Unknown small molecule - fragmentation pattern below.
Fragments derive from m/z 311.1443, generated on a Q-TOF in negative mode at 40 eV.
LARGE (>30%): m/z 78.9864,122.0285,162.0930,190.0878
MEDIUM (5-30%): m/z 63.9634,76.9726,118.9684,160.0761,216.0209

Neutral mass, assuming [M-H]-: 311.1443 + 1.0073 = 312.1516 Da.
A 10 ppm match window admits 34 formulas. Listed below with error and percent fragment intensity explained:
C13H18F2N6O +1.8 ppm, 61%
C15H24N2O3S +2.6 ppm, 97%
C9H25N6O2PS +5.9 ppm, 90%
C8H21FN8O2S +7.5 ppm, 92%
C15H21FN2O4 +9.7 ppm, 61%
Fragment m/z 118.9684 (C2HNO3S-) is derivable from C15H24N2O3S only; C8H21FN8O2S lacks the atoms for it.
Note: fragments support C15H24N2O3S best. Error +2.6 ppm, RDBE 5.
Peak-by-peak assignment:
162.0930 C10H12NO-, loss of C5H11NO2S
160.0761 C10H10NO-, loss of C5H13NO2S
122.0285 C3H8NO2S-, loss of C12H15NO
118.9684 C2HNO3S-, loss of C13H22N
78.9864 CH3O2S-, loss of C14H20N2O
63.9634 O2S-, loss of C15H23N2O
With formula C15H24N2O3S, the structure that explains the spectrum is CCN(CC)S(=O)(=O)CC(=O)NC(C)c1ccc(C)cc1.
